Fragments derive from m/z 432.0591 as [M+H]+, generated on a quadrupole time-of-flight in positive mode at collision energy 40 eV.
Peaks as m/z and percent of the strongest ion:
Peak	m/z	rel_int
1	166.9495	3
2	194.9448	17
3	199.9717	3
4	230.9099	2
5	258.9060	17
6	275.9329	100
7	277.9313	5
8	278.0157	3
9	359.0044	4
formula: C16H22BrN3O4S
smiles: CCNC(=O)C1CCN(C(=O)c2cc(Br)cc(S(N)(=O)=O)c2C)CC1
